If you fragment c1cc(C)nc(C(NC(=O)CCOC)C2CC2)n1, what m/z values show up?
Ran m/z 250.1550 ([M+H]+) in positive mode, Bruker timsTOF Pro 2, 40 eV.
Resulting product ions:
strong (>30%): 132.0686 [C8H8N2+] 147.0922 [C9H11N2+]
medium (5-30%): 145.0764 [C9H9N2+] 131.0607 [C8H7N2+] 122.0717 [C6H8N3+]
weak (<5%): 95.0602 [C5H7N2+] 164.1184 [C9H14N3+] 120.0814 108.0681 [C6H8N2+]
CCS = 154.6
